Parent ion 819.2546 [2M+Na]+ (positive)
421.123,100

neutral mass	398.1334
formula	C18H26N2O4S2
instrument	Bruker timsTOF Pro 2
collision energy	20 eV
ccs	270.6
